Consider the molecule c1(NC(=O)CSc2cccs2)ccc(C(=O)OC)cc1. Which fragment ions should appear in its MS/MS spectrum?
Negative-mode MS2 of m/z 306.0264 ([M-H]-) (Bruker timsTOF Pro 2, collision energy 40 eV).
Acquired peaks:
30-100%: 114.9678
5-30%: 82.9952; 91.0420; 113.9599; 135.0323; 150.0561; 190.0506
0-5%: 126.9678; 131.0372
